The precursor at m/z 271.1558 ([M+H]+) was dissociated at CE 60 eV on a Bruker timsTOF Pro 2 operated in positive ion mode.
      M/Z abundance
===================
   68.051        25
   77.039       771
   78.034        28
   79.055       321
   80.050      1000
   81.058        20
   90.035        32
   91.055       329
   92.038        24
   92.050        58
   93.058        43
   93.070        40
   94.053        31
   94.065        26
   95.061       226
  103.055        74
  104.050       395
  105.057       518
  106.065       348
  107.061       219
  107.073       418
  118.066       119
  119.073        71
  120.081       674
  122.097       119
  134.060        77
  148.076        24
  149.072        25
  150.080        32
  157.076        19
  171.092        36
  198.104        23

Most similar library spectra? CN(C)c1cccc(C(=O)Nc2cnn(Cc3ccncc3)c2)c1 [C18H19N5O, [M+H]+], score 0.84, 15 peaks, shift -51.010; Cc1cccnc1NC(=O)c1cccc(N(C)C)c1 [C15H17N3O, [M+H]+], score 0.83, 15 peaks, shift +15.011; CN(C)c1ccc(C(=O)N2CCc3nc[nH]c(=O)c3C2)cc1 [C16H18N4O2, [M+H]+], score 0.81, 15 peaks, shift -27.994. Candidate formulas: C15H18N4O (+1.7 ppm), C10H24FN2O3P (-8.6 ppm), C9H23ClN4O3 (+9.8 ppm); 16 CHNOPSFCl formulas within 10 ppm. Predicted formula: C15H18N4O. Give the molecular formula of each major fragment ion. 120.081 C8H10N+; 107.073 C7H9N+; 106.065 C7H8N+; 105.057 C7H7N+; 104.050 C7H6N+; 91.055 C7H7+; 80.050 C5H6N+; 77.039 C6H5+. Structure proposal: CN(C)c1cccc(C(=O)N2CCc3nc[nH]c3C2)c1.
